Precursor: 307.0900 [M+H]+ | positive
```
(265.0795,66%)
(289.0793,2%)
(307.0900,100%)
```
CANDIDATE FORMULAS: C18H14N2OS (+0.1 ppm), C9H18Cl2F2N4O (+0.5 ppm), C7H14ClF3N6O2 (+2.7 ppm), C13H9F3N6 (-4.4 ppm); 26 CHNOPSFCl formulas within 5 ppm
FORMULA: C18H14N2OS
FRAGMENTS: 265.0795 C16H13N2S+
NEUTRAL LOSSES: C2H2O (ketene) to 265.0795
RDBE: 13
NAME: N-[4-(9H-fluoren-2-yl)-1,3-thiazol-2-yl]acetamide
SMILES: CC(=O)Nc1nc(-c2ccc3c(c2)Cc2ccccc2-3)cs1
INSTRUMENT: Orbitrap ID-X
COLLISION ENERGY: NCE 20
